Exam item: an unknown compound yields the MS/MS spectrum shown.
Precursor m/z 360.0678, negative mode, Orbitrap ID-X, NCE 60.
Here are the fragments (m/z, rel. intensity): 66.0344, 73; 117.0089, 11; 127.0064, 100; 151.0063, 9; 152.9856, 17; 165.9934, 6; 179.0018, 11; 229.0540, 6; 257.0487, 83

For [M+Cl]- the neutral molecule weighs 360.0678 - 34.9694 = 325.0984.
Elemental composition C18H16ClN3O (+0.6 ppm, RDBE 12), picked from 29 formulas within 5 ppm.
Interpreting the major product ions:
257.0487 C14H10ClN2O-, loss of C4H6ClN
179.0018 C8H4ClN2O-, loss of C10H12ClN
152.9856 C6H2ClN2O-, loss of C12H14ClN
127.0064 C5H4ClN2-, loss of C13H12ClNO
66.0344 C4H4N-, loss of C14H12Cl2N2O
Likely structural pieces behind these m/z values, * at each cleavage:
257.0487 *C(Cc1ccccc1)C(=O)Nc1ccc(Cl)nc1
179.0018 *CC(*)C(=O)Nc1ccc(Cl)nc1
152.9856 *C(=O)Nc1ccc(Cl)nc1
127.0064 *Nc1ccc(Cl)nc1
Answer: C18H16ClN3O, O=C(Nc1ccc(Cl)nc1)C(Cc1ccccc1)n1cccc1
